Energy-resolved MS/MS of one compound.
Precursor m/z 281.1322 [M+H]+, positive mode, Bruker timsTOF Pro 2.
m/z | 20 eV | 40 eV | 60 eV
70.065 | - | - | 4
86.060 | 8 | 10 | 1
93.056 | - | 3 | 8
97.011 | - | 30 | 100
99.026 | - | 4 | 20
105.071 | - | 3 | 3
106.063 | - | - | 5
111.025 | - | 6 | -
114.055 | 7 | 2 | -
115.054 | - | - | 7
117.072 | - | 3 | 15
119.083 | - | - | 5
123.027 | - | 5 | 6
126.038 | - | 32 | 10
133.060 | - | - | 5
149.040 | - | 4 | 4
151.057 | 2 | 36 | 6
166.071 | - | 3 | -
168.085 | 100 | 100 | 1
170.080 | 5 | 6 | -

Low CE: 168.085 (C9H14NS+) most intense. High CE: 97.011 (C5H5S+) most intense.
Fragment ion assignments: 168.085 C9H14NS+, 151.057 C9H11S+, 126.038 C6H8NS+, 99.026 C5H7S+, 97.011 C5H5S+
Formula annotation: C14H20N2O2S
Can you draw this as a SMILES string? CC(=O)NC(C)C(=O)N1CC(c2ccsc2)CC1C
Name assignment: N-{1-[2-methyl-4-(thiophen-3-yl)pyrrolidin-1-yl]-1-oxopropan-2-yl}acetamide
